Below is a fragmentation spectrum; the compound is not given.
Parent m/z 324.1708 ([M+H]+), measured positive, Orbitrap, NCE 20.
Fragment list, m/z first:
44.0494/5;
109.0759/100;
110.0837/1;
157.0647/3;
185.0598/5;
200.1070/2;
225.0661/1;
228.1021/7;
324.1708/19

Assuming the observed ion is [M+H]+, M is 324.1708 - 1.0073 = 323.1635 Da.
5 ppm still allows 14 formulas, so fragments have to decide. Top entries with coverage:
C10H23FN7O2P +0.1 ppm, 100%
C11H23ClFN7O -0.4 ppm, 97%
C19H21N3O2 +0.5 ppm, 100%
C9H19F2N9O2 +1.7 ppm, 100%
C16H22FN3O3 -3.1 ppm, 90%
Tied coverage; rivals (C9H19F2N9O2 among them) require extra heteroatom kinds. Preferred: C19H21N3O2, +0.5 ppm, RDBE 11.
So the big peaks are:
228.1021 C14H14NO2+, loss of C5H8N2
185.0598 C12H9O2+, loss of C7H13N3
157.0647 C11H9O+, loss of C8H13N3O
109.0759 C6H9N2+, loss of C13H13NO2
44.0494 C2H6N+, loss of C17H16N2O2
Pretty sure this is Cc1nn(C)cc1CN(C)C(=O)COc1ccc2ccccc2c1 - formula checks out as C19H21N3O2.
Caveat: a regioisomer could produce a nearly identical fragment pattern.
